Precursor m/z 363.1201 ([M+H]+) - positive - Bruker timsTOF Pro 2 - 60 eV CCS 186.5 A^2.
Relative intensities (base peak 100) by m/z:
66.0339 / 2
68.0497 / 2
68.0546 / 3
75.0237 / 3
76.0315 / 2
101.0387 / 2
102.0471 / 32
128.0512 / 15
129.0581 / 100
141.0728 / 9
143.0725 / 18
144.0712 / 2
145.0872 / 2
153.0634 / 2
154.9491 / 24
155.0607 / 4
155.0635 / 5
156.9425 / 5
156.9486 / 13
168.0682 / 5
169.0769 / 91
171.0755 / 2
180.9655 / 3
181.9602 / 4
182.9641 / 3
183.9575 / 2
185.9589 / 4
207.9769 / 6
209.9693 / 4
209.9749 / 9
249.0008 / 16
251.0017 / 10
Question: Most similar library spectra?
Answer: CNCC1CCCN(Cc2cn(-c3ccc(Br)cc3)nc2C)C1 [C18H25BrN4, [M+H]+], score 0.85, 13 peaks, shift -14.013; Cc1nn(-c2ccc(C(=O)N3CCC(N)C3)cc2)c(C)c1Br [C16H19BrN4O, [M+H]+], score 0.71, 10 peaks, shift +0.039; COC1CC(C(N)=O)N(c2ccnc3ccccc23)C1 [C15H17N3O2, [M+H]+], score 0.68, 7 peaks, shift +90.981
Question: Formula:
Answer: C17H23BrN4
Question: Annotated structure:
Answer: Cc1nn(-c2ccc(Br)cc2)cc1CN(C)C1CCNCC1
